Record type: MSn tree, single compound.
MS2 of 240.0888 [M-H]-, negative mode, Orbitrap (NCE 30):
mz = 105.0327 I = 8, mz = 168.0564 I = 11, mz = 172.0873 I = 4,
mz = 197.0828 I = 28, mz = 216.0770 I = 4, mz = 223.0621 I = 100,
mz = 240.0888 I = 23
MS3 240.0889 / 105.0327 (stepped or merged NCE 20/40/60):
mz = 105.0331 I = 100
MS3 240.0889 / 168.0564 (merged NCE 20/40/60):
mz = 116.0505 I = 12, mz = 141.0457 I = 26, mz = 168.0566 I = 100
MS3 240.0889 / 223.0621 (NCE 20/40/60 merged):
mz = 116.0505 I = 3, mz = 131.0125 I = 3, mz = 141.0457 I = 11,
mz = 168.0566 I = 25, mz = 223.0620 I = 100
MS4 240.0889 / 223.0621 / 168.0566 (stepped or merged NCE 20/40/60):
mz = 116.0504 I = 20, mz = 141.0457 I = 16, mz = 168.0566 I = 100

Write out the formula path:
C12H10N5O-, minus C7H7N2O gives C5H3N3-
C12H10N5O-, minus H3N gives C12H7N4O-, minus C2HNO gives C10H6N3-
{"formula": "C12H11N5O", "smiles": "Nc1nc(=O)c2[nH]cc(Cc3cccnc3)c2[nH]1"}
